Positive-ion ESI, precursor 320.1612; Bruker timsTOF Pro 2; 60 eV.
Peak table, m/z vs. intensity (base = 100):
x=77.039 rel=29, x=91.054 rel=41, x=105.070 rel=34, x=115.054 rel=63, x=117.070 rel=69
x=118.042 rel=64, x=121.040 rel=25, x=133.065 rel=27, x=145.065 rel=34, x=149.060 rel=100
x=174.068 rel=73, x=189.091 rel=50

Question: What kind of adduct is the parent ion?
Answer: [M+H]+
Question: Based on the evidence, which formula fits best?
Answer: C16H21N3O4
Question: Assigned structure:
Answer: NC(=O)NC(=O)CCN1CCCC1c1cccc2c1OCCO2
